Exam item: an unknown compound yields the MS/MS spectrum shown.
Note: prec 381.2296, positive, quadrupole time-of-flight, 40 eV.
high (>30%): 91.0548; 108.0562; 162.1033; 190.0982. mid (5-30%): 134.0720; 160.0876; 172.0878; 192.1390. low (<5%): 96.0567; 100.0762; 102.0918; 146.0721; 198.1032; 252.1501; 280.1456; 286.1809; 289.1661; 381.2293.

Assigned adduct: [M+H]+. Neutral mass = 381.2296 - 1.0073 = 380.2223 Da.
Within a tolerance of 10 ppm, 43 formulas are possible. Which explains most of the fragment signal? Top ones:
C15H28N10S +1.1 ppm, 100%
C20H33N2O3P -1.5 ppm, 100%
C22H28N4O2 +2.9 ppm, 100%
Fragment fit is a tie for C22H28N4O2 and C15H28N10S. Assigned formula C22H28N4O2 (+2.9 ppm, RDBE 11).
With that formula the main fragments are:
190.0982 C10H12N3O+, loss of C12H17NO
162.1033 C9H12N3+, loss of C13H17NO2
160.0876 C9H10N3+, loss of C13H19NO2
108.0562 C5H6N3+, loss of C17H23NO2
91.0548 C7H7+, loss of C15H22N4O2; benzyl/tropylium
Rough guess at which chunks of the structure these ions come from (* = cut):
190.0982 *C(=O)C1CCN(c2cnccn2)CC1
162.1033 *C1CCN(c2cnccn2)CC1
160.0876 *C1CCN(c2cnccn2)CC1
91.0548 *Cc1ccccc1
Answer: C22H28N4O2, O=C(C1CCN(c2cnccn2)CC1)N1CCC(COCc2ccccc2)C1
